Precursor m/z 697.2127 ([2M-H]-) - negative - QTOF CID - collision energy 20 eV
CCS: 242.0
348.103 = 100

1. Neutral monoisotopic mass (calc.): 349.1096
2. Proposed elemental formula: C16H19N3O4S
3. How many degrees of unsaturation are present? 9
